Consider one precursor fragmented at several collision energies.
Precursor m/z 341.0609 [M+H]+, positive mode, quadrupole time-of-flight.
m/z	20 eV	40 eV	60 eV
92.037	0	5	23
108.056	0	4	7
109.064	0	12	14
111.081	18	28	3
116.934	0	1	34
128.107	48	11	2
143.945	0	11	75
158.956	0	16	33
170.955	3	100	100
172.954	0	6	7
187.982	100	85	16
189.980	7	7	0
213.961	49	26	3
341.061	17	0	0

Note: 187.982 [C5H7BrN3+] is the top peak at low CE, replaced by 170.955 [C5H4BrN2+] once the energy is high.
1. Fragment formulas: 213.961 C6H5BrN3O+, 187.982 C5H7BrN3+, 170.955 C5H4BrN2+, 158.956 C4H4BrN2+, 128.107 C7H14NO+, 111.081 C7H11O+, 109.064 C7H9O+, 92.037 C5H4N2+
2. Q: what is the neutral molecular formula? C13H17BrN4O2
3. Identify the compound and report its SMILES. Brc1cnc(CNC(=O)NC2CC23CCOCC3)nc1
